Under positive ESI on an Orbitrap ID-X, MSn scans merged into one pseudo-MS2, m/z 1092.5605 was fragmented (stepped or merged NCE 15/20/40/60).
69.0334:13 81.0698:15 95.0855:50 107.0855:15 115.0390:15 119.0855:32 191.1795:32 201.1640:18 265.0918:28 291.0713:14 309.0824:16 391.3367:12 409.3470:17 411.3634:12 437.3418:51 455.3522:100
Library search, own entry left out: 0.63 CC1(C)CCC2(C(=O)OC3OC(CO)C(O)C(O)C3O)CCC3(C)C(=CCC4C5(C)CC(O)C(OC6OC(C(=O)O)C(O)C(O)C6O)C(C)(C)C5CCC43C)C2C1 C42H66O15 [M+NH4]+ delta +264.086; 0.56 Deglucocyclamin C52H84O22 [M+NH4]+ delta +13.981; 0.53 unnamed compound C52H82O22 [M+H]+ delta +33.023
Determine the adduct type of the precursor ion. [M+NH4]+
Deduce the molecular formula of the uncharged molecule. C52H82O23
Identify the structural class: Prenol lipids / Terpene glycosides
In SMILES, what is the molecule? CC1(C)CCC2(C(=O)OC3OC(CO)C(O)C(O)C3O)C(O)CC3(C)C(=CCC4C5(C)CCC(OC6OC(C(=O)O)C(OC7OCC(O)C(O)C7O)C(OC7OCC(O)(CO)C7O)C6O)C(C)(C)C5CCC43C)C2C1
